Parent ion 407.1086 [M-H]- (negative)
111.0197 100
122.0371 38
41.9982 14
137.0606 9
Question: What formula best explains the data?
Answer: C18H20N2O9
Question: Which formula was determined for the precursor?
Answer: C18H19N2O9-
Question: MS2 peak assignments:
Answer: 137.0606 C8H9O2-, 122.0371 C7H6O2-, 111.0197 C4H3N2O2-, 41.9982 CNO-
Question: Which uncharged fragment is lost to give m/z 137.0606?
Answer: C10H10N2O7
Question: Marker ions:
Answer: 41.9982 = cyanate
Question: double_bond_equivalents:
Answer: 10
Question: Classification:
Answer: Pyrimidine nucleosides
Question: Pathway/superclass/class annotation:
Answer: Carbohydrates; Nucleosides
Question: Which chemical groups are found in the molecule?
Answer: ester, phenol, alcohol, methoxy, benzene ring, pyrimidine
Question: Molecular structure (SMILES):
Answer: C1(CO)OC(n2ccc(=O)[nH]c2=O)C(OC(=O)c2c(C)cc(O)cc2OC)C1O
Question: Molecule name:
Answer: Kipukasin H
Question: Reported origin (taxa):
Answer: Aspergillus versicolor
Question: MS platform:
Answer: Orbitrap ID-X
Question: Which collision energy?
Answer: 60% (normalized)
